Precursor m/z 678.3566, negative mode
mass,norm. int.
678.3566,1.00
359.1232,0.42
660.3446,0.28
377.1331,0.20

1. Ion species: [M-H]-
2. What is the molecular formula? C30H49N9O9
3. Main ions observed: 660.3446 C30H46N9O8-
4. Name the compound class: Amino acids, peptides, and analogues
5. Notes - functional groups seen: carboxylic acid, amide, phenol, primary amine, guanidine, benzene ring
6. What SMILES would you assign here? CC(C)C(NC(=O)C(CC(=O)O)NC(=O)C(CCCCN)NC(=O)C(N)CCCN=C(N)N)C(=O)NC(Cc1ccc(O)cc1)C(=O)O
7. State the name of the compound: Thymopentin
8. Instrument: Orbitrap ID-X
9. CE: NCE 20%
